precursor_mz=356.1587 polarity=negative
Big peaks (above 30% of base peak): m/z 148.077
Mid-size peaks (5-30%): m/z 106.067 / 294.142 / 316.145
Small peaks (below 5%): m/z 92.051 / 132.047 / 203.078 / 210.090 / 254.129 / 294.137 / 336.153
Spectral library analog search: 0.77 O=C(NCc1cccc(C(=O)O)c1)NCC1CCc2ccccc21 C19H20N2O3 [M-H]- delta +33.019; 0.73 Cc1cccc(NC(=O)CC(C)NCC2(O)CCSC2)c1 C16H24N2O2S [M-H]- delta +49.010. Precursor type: [M-H]-. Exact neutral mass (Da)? 357.1664. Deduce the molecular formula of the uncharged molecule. C17H22F3N3O2. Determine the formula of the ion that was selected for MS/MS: C17H21F3N3O2-. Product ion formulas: 336.153 C17H20F2N3O2-; 316.145 C17H19FN3O2-; 294.142 C15H18F2N3O-; 254.129 C15H16N3O-; 148.077 C9H10NO-; 106.067 C7H8N-; 92.051 C6H6N-. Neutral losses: FH (hydrogen fluoride) to 336.153. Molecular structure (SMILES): C(NC(=O)c1cc(NC(C)=O)ccc1C)C1CCN(CC(F)(F)F)C1. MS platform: Bruker timsTOF Pro 2. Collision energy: 40 eV. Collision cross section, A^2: 180.2.
